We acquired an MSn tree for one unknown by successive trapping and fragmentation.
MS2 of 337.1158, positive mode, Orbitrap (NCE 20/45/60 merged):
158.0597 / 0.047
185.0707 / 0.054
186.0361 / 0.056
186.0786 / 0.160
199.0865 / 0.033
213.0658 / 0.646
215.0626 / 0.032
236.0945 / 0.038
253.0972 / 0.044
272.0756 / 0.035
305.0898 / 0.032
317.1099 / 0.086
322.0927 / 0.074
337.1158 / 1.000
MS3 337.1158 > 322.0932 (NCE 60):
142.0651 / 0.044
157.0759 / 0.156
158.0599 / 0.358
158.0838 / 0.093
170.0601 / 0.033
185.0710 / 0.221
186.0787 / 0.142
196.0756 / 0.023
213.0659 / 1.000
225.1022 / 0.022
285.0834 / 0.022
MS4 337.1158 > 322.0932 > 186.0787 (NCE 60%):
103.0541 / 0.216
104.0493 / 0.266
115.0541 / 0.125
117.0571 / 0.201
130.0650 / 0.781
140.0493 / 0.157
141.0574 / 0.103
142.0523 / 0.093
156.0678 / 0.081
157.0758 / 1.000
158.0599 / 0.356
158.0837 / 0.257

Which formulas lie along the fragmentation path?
C17H16F3N2O2+ -(CH3)-> C16H13F3N2O2+ -(C5H3F3O)-> C11H10N2O+
Which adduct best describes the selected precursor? [M+H]+. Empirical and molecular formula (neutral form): C17H15F3N2O2. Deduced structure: COc1ccc(-c2cccnc2)cc1NC(=O)C1(C(F)(F)F)CC1.
